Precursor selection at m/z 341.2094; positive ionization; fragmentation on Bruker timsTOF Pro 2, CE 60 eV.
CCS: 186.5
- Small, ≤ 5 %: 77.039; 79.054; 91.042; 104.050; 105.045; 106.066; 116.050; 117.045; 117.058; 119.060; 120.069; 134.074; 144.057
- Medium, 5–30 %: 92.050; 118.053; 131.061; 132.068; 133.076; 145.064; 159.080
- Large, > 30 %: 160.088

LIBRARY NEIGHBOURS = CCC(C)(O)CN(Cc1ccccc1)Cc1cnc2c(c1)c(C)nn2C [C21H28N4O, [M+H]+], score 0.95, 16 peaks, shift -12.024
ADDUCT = [M+H]+
FORMULA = C18H24N6O
PRECURSOR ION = C18H25N6O+
FRAGMENTS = 160.088 C9H10N3+, 132.068 C8H8N2+, 131.061 C8H7N2+, 118.053 C7H6N2+, 92.050 C6H6N+
NAME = ({1,3-dimethyl-1H-pyrazolo[3,4-b]pyridin-5-yl}methyl)({[(2R,3S)-2-(1H-pyrazol-5-yl)oxan-3-yl]methyl})amine
SMILES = Cc1nn(C)c2ncc(CNCC3CCCOC3c3ccn[nH]3)cc12
